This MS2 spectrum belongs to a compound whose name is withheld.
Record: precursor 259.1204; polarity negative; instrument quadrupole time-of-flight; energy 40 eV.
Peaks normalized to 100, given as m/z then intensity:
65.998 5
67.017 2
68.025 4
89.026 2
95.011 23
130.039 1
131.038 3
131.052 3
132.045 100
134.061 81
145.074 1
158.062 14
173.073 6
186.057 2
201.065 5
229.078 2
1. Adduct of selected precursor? [M-H]-
2. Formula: C13H16N4O2
3. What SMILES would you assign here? CCOc1ccc(CNC(=O)c2c[nH]nn2)cc1C
